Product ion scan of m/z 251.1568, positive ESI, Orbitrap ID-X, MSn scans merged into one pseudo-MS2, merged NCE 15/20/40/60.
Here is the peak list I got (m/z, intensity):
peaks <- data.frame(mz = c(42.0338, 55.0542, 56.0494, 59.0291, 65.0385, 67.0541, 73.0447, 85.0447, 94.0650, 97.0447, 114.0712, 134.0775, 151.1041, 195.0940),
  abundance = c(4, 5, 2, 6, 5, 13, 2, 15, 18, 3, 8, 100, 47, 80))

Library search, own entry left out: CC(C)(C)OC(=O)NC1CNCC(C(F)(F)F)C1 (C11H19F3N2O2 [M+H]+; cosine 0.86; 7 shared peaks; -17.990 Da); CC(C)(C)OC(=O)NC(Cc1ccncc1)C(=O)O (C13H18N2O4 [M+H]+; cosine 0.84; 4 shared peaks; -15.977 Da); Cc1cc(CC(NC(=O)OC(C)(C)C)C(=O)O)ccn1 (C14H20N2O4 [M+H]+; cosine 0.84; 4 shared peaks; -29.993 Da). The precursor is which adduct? [M+H]+. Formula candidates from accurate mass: C11H20F2N2O2 (+1.0 ppm), C12H24FO2P (-1.1 ppm), C14H22N2S (-3.4 ppm); 5 CHNOPSFCl formulas within 5 ppm. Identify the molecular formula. C11H20F2N2O2. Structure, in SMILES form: CC(C)(C)OC(=O)NCC1CCC(F)(F)CN1.
